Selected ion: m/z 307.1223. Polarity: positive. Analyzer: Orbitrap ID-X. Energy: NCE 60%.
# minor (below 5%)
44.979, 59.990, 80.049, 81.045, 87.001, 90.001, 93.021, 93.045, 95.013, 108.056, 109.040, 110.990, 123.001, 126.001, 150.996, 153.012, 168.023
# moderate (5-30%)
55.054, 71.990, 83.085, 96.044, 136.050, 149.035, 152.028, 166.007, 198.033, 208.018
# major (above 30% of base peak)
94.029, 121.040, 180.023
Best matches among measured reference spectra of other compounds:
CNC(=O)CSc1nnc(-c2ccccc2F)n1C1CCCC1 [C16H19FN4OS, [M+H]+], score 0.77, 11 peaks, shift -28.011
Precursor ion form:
[M+H]+
Formula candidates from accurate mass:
C14H18N4O2S (-0.1 ppm), C12H12F2N8 (-0.9 ppm), C11H19FN4O3S (-3.8 ppm), C9H18F4N4OS (+4.2 ppm); 22 CHNOPSFCl formulas within 5 ppm
Composition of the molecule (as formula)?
C14H18N4O2S
Lost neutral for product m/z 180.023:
C7H13NO
Annotated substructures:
amide, thioether, furan
Structure, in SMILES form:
NC(=O)CSc1nnc(-c2ccco2)n1C1CCCCC1
